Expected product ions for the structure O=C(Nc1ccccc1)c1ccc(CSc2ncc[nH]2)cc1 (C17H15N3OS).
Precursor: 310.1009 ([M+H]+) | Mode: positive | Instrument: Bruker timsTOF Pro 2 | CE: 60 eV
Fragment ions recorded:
Ion m/z: 182.097,180.081,167.074,155.086,118.042,90.046,89.039,77.039
RelativeIntensity: 7,6,11,5,19,100,35,4
Ion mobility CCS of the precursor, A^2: 178.7
